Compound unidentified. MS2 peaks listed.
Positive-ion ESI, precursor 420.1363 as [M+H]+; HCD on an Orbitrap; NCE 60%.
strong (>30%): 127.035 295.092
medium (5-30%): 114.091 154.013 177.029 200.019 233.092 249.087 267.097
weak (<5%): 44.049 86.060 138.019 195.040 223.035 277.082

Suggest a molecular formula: C20H19F2N3O5. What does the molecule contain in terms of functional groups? amide, lactam, phenol, benzene ring, pyridine, aryl fluoride. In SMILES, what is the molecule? CC1CCOC2Cn3cc(C(=O)NCc4ccc(F)cc4F)c(=O)c(O)c3C(=O)N12. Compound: Dolutegravir.
